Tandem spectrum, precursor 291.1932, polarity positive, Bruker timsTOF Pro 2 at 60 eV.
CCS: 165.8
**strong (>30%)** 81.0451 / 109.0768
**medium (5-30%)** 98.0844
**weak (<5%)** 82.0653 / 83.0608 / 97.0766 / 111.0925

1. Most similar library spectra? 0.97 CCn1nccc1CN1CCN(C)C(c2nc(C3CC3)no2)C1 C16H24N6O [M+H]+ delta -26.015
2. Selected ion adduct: [M+H]+
3. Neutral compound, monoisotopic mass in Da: 290.1855
4. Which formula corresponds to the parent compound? C14H22N6O
5. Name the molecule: 4-[(1-ethyl-1H-pyrazol-5-yl)methyl]-1-methyl-2-(3-methyl-1,2,4-oxadiazol-5-yl)piperazine
6. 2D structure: CCn1nccc1CN1CCN(C)C(c2nc(C)no2)C1
